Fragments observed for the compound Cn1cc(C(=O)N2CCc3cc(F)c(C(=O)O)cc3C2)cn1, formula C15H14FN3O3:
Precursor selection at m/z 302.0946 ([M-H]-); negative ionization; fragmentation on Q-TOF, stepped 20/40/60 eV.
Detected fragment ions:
101.039 11 C8H5-
103.053 8
107.025 24 C5H3N2O-
148.054 6
159.062 12
164.042 6
202.066 48
231.094 17
238.099 47 C14H12N3O-
258.104 100
259.098 8 C13H13N3O3-
CCS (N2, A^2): 187.3
